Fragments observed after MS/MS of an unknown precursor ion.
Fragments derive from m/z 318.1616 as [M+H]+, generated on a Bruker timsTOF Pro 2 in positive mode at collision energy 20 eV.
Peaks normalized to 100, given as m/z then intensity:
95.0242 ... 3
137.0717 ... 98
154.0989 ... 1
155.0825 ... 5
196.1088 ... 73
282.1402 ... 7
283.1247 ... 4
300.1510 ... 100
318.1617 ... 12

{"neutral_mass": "317.1540", "precursor_ion": "C17H21FN3O2+", "neutral_losses": "H2O (water) to 300.1510; H4O2 (two waters) to 282.1402", "formula": "C17H20FN3O2", "groups": "amide, alcohol, benzene ring, pyrrolidine, imidazole, aryl fluoride", "smiles": "CC(C)n1cnc(C(=O)N2CC(O)CC2c2ccc(F)cc2)c1"}
